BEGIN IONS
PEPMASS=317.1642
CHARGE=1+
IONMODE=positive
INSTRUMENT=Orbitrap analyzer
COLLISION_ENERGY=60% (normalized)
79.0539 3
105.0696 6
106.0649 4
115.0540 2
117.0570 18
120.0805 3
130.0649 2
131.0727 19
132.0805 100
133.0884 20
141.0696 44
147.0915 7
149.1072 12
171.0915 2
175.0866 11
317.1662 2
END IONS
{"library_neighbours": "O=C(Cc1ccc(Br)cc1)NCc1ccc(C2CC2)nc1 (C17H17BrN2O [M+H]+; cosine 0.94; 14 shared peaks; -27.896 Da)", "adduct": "[M+H]+", "neutral_mass": "316.1576", "formula": "C21H20N2O", "fragments": "141.0696 C11H9+; 133.0884 C9H11N+; 132.0805 C9H10N+", "smiles": "O=C(Cc1cccc2ccccc12)NCc1ccc(C2CC2)nc1"}
